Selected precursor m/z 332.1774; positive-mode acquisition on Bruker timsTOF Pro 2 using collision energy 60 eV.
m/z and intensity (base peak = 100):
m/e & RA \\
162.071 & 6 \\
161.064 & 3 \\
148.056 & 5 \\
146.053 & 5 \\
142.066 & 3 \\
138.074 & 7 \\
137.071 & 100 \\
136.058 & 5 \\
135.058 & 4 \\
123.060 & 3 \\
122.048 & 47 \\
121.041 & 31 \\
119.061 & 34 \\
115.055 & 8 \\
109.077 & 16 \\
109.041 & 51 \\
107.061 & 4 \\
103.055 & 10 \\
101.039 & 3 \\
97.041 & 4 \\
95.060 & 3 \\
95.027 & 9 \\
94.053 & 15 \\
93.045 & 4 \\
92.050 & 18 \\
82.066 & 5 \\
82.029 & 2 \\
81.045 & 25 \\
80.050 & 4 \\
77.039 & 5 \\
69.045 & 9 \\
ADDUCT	[M+H]+
CANDIDATE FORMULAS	C18H22FN3O2 (+1.6 ppm), C13H22F5N3O (+5.5 ppm), C8H26ClN9OS (+9.6 ppm); 34 CHNOPSFCl formulas within 10 ppm
FORMULA	C18H22FN3O2
FRAGMENTS	137.071 C7H9N2O+, 122.048 C6H6N2O+, 119.061 C7H7N2+, 109.077 C6H9N2+, 92.050 C6H6N+
DIAGNOSTIC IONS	77.039 = phenyl
RDBE	9
SMILES	c1(C(C)C)[nH]ncc1C(=O)N1CC(C)OC(c2ccc(F)cc2)C1
